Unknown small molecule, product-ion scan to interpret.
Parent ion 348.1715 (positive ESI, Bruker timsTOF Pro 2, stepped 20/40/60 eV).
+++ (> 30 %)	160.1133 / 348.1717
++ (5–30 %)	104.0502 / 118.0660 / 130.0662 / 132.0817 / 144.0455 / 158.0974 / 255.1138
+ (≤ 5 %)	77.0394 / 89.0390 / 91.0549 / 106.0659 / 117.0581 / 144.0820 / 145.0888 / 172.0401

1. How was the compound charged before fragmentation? [M+H]+
2. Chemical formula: C21H21N3O2
3. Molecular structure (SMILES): O=C(NC1CCCN(c2ccccc2)C1)c1cc2ccccc2c(=O)[nH]1
